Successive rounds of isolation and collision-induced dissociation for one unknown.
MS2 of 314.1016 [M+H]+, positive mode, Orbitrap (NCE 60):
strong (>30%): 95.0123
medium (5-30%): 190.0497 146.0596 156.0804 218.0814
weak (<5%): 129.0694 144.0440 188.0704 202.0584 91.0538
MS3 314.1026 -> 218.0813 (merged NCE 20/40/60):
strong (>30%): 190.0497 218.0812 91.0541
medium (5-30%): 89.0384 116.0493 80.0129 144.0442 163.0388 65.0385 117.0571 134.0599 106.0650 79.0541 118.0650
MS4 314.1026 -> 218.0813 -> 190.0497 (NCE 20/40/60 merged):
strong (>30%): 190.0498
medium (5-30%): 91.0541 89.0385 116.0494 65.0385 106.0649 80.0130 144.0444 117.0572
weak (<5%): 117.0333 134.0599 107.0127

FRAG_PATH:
C17H16NO5+ -(C5H4O2)-> C12H12NO3+ -(C2H4)-> C10H8NO3+
{"formula": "C17H15NO5", "smiles": "CCOC(=O)c1oc2ccc(NC(=O)c3ccco3)cc2c1C"}
